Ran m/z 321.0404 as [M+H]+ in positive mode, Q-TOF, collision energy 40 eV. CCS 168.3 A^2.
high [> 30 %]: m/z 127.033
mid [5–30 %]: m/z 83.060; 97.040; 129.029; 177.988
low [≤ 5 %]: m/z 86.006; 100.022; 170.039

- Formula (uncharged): C9H10F2N6OS2
- Calc. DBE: 7
- Identify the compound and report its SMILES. CNc1nc(CNC(=O)Nc2nnc(C(F)F)s2)cs1
